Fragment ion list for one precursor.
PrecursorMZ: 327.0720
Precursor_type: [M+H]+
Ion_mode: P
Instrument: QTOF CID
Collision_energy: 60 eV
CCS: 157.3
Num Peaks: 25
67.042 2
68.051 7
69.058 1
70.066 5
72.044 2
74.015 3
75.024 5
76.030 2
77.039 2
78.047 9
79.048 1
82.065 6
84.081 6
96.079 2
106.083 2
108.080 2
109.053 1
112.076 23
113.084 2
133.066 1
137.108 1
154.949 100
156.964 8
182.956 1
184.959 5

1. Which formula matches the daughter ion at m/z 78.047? C6H6+
2. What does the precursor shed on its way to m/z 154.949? C8H16N2O2
3. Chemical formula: C14H19BrN2O2
4. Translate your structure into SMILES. O(CC(=O)N1CCC(CNC)C1)c1cccc(Br)c1
